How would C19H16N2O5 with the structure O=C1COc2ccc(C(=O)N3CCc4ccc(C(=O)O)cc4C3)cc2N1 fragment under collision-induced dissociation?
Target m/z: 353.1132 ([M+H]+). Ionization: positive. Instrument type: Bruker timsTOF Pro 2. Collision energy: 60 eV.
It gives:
-----
m/z 148.040 (1.00) "C8H6NO2+"
m/z 176.035 (0.99) "C9H6NO3+"
m/z 142.066 (0.98) "C10H8N+"
m/z 115.055 (0.86) "C9H7+"
m/z 106.029 (0.49) "C6H4NO+"
m/z 92.050 (0.29) "C6H6N+"
m/z 120.045 (0.22) "C7H6NO+"
m/z 117.071 (0.21) "C9H9+"
m/z 116.049 (0.20) "C8H6N+"
m/z 140.050 (0.12) "C10H6N+"
m/z 91.054 (0.12) "C7H7+"
m/z 105.034 (0.11) "C7H5O+"
-----
